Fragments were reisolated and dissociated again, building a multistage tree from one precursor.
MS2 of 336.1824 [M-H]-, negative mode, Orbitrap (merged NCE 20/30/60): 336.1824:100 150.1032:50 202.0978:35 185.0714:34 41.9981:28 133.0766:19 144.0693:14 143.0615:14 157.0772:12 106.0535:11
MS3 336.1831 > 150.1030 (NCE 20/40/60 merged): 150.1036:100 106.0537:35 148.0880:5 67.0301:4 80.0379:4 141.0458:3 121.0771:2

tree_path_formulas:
C19H22N5O- -(C11H10N2O)-> C8H12N3-
What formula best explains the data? C19H23N5O. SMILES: CCc1nc2ccccc2n1CC(=O)N1CCCCC1c1ncc[nH]1.
